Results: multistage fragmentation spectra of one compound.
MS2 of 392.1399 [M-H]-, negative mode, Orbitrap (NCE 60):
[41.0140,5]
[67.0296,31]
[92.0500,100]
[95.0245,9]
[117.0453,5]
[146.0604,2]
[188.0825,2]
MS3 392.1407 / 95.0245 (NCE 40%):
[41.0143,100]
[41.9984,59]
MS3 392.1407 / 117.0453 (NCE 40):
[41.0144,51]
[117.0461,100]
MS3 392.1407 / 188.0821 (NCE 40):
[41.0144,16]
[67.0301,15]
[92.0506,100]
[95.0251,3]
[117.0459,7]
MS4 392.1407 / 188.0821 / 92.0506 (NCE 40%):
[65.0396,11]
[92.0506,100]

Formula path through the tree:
C17H22N5O4S-, minus C13H19N3O3S gives C4H3N2O-
C17H22N5O4S-, minus C10H17N3O4S gives C7H5N2-
1. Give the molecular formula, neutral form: C17H23N5O4S
2. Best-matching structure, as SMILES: CC1N=C(C(=O)NCCN2CCS(=O)(=O)CC2)NN(c2ccccc2)C1=O
